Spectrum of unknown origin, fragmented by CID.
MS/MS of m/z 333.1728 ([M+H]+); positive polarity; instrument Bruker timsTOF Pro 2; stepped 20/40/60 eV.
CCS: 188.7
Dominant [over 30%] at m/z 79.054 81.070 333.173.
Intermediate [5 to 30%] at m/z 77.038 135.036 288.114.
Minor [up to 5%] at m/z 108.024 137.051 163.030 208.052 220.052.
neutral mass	332.1649
precursor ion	C17H22FN4O2+
fragments	288.114 C15H15FN3O2+; 81.070 C6H9+; 79.054 C6H7+
neutral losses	C2H7N (dimethylamine or ethylamine) to 288.114
diagnostic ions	77.038 = phenyl
formula	C17H21FN4O2
rdbe	9
groups	amide, tertiary amine, nitrile, benzene ring, aryl fluoride
smiles	CN(C)C1(CNC(=O)C(=O)Nc2ccc(F)c(C#N)c2)CCCC1
